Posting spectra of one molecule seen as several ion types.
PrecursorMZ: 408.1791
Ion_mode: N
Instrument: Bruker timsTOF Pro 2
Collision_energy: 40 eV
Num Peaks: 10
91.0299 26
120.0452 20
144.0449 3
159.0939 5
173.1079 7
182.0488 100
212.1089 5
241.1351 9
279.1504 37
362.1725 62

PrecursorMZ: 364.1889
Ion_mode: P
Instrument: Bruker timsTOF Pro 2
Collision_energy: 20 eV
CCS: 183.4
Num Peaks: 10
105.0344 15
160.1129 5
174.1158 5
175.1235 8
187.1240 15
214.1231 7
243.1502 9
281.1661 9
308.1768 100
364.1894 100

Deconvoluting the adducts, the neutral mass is 363.1809 from 408.1791 as [M+HCOO]-; 363.1816 from 364.1889 as [M+H]+.
Q: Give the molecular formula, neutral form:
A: C19H21N7O
Q: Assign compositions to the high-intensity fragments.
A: from the [M+HCOO]- precursor, 362.1725 C19H20N7O-; 241.1351 C15H17N2O-; 182.0488 C9H4N5-; 173.1079 C11H13N2-; 120.0452 C7H6NO-
Q: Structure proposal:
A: O=C(NCC12CCCC1CN(c1ccc3nnnn3n1)C2)c1ccccc1
